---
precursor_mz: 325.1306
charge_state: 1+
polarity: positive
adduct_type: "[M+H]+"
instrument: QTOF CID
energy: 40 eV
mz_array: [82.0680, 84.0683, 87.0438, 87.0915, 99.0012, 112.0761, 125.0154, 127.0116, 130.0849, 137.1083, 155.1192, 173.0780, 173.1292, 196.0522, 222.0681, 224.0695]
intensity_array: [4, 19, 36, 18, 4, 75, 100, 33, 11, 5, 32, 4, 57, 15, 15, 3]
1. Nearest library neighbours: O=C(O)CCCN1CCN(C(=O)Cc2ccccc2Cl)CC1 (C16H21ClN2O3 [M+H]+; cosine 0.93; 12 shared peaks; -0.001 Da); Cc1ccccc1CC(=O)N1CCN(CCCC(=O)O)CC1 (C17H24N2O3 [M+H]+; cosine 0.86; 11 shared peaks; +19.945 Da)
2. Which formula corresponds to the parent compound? C16H21ClN2O3
3. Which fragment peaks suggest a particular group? 125.0154 = chlorobenzyl
4. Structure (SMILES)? O=C(O)CCCN1CCN(C(=O)Cc2ccc(Cl)cc2)CC1
5. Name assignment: 4-{4-[2-(4-chlorophenyl)acetyl]piperazin-1-yl}butanoic acid
